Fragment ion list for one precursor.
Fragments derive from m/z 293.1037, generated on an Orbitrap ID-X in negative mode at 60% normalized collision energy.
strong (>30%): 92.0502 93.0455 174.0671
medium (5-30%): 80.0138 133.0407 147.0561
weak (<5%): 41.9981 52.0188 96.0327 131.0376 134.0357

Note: [M-H]- assumed; M = 293.1037 + 1.0073 = 294.1110 Da.
How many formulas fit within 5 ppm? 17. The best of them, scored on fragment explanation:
C8H18N6O4S -0.2 ppm, 92%
C11H15ClN8 +0.5 ppm, 97%
C16H14N4O2 -2.4 ppm, 100%
C9H11FN10O +2.9 ppm, 100%
C8H16ClFN8O -3.4 ppm, 94%
Tied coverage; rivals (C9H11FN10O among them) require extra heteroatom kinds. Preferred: C16H14N4O2, -2.4 ppm, RDBE 12.
Reading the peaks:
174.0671 C9H8N3O-, loss of C7H5NO
96.0327 C4H4N2O-, loss of C12H9N2O
92.0502 C6H6N-, loss of C10H7N3O2
80.0138 C4H2NO-, loss of C12H11N3O
41.9981 CNO-, loss of C15H13N3O; cyanate
For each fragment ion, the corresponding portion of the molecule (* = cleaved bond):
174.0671 *c1c(C)[nH]n(-c2ccccn2)c1=O
96.0327 *c1c(C)[nH]n(*)c1=O
92.0502 *Nc1ccccc1
The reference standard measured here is DMT1 blocker 1, C16H14N4O2, Cc1[nH]n(-c2ccccn2)c(=O)c1C(=O)Nc1ccccc1.
